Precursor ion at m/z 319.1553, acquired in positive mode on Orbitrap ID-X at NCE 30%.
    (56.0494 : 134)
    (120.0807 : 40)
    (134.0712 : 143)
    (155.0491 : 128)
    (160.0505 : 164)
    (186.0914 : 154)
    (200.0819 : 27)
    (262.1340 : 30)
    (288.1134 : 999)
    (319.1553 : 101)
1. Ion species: [M+H]+
2. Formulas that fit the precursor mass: C19H18N4O (-0.1 ppm), C8H23FN6O4S (-1.7 ppm), C18H22O5 (+4.1 ppm); 21 CHNOPSFCl formulas within 5 ppm
3. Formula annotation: C19H18N4O
4. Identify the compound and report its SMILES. CNC(=O)C1=C(C)Nc2nc3ccccc3n2C1c1ccccc1
